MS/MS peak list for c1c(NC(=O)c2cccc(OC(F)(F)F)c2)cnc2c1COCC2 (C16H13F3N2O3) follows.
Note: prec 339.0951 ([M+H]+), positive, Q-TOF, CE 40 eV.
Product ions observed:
30-100%: 309.085 [C15H12F3N2O2+], 339.096 [C16H14F3N2O3+]
5-30%: 122.061, 152.071, 189.017 [C8H4F3O2+]
0-5%: 196.077
